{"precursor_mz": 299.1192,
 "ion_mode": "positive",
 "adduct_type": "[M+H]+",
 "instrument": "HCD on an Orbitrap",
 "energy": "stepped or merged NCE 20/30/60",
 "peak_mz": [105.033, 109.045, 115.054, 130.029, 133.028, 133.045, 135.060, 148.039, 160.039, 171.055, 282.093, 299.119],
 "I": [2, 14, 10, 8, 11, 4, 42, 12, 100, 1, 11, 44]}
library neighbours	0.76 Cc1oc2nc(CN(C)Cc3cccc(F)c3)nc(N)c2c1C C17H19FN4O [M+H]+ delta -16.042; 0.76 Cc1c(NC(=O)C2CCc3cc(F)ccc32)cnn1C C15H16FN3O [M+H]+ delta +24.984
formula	C17H15FN2O2
fragments	282.093 C17H13FNO2+, 160.039 C9H6NO2+, 148.039 C8H6NO2+, 135.060 C9H8F+, 109.045 C7H6F+
smiles	NC(Cc1cccc(F)c1)CN1C(=O)c2ccccc2C1=O
